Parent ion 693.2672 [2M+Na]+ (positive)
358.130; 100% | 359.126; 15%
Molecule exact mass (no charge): 335.1382. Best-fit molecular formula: C18H17N5O2. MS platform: Bruker timsTOF Pro 2. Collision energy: 40 eV. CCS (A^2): 276.1.
